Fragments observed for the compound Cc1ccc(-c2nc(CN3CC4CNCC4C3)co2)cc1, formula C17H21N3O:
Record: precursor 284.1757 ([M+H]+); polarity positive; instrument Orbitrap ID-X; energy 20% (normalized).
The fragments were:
WEAK (up to 5%): 117.0700 217.1338 [C13H17N2O+] 144.0808 [C10H10N+] 174.0915 [C11H12NO+] 149.1074 [C9H13N2+]
MEDIUM (5 to 30%): 172.0758 [C11H10NO+] 119.0491
STRONG (over 30%): 284.1761 [C17H22N3O+]
